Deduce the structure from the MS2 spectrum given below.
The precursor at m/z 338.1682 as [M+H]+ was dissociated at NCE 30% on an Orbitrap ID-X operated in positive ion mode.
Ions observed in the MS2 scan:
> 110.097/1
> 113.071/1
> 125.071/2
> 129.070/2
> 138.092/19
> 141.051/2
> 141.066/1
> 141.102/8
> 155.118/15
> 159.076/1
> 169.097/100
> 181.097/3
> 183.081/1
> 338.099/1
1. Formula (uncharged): C17H21F2N3O2
2. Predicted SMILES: CC1(C)NC(=O)N(CCCN2CCCc3cc(F)cc(F)c32)C1=O
